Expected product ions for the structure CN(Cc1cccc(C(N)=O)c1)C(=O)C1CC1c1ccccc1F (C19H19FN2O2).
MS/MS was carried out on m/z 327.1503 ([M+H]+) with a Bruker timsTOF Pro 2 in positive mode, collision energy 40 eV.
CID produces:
<pre>
91.0546 / 0.086 (C7H7+)
106.0657 / 0.211
109.0454 / 0.076 (C7H6F+)
115.0547 / 0.051 (C9H7+)
119.0500 / 0.246
134.0610 / 1.000
145.0455 / 0.244 (C10H6F+)
148.0765 / 0.141
163.0561 / 0.557 (C10H8FO+)
185.0763 / 0.063
196.0694 / 0.076
310.1234 / 0.063 (C19H17FNO2+)
</pre>
CCS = 176.7
